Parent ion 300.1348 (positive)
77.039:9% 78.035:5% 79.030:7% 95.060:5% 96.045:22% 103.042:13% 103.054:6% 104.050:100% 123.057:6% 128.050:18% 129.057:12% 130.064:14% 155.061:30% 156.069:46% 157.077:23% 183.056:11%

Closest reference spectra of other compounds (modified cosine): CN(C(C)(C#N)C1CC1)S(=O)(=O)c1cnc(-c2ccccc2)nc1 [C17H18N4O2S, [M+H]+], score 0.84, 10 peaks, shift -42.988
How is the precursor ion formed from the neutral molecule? [M+H]+
Which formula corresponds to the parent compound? C16H17N3O3
MS2 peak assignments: 183.056 C11H7N2O+; 157.077 C10H9N2+; 156.069 C10H8N2+; 155.061 C10H7N2+; 96.045 C5H6NO+
Structure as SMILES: CC(NC(=O)c1cnc(-c2ccccc2)nc1)C(C)C(=O)O
Which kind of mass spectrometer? Bruker timsTOF Pro 2
Which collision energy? 60 eV
Collision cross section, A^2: 176.0
